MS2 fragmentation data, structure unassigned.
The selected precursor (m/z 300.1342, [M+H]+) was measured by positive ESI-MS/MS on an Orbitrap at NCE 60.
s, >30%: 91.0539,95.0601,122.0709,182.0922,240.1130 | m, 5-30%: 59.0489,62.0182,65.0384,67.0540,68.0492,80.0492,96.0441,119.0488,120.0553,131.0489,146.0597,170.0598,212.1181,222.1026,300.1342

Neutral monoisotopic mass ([M+H]+): 300.1342 - 1.0073 = 299.1269 Da
Considering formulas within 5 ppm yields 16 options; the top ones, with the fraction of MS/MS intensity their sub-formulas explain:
C16H17N3O3 -0.2 ppm, 98%
C9H17N9OS -2.5 ppm, 85%
C11H18ClN7O +2.6 ppm, 93%
C10H18N7O2P +3.2 ppm, 98%
Fragment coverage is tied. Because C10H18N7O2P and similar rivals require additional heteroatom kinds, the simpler C16H17N3O3 is chosen (-0.2 ppm; RDBE 10).
Assigned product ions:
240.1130 C14H14N3O+, loss of C2H4O2
212.1181 C13H14N3+, loss of C3H4O3
182.0922 C8H12N3O2+, loss of C8H6O
122.0709 C6H8N3+, loss of C10H10O3
119.0488 C8H7O+, loss of C8H11N3O2
91.0539 C7H7+, loss of C9H11N3O3; benzyl/tropylium
59.0489 C3H7O+, loss of C13H11N3O2
Fragment-to-structure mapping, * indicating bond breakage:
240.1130 *C1CCn2c(nnc2C2Cc3ccccc3O2)C1
182.0922 *c1nnc2n1CCC(C(=O)OC)C2
122.0709 *c1nnc2n1CCC(*)C2
119.0488 *C1Cc2ccccc2O1
The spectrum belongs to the C16H17N3O3 compound COC(=O)C1CCn2c(nnc2C2Cc3ccccc3O2)C1.
